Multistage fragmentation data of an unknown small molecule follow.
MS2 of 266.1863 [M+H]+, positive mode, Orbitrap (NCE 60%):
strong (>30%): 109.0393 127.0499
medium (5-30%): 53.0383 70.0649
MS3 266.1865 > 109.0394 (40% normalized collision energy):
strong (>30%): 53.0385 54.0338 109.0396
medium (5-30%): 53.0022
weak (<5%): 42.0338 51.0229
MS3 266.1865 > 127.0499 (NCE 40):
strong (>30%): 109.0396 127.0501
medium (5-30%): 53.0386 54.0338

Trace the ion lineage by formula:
C14H24N3O2+ -(C9H19NO)-> C5H5N2O+
1. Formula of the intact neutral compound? C14H23N3O2
2. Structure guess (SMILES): CCC(CC)n1nc(C(=O)N2CC(C)(O)C2)cc1C
